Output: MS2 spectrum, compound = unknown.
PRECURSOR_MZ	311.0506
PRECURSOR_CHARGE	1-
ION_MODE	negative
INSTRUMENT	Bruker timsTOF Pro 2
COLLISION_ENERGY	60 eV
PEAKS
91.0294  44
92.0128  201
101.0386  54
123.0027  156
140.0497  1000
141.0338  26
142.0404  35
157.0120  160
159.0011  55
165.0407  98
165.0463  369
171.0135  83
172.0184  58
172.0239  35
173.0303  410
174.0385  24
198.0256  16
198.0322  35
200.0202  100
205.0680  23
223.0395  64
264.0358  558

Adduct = [M-H]-
Formula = C16H12N2O3S
Smiles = NC(=O)c1cc(-c2ccccc2)sc1NC(=O)c1ccoc1
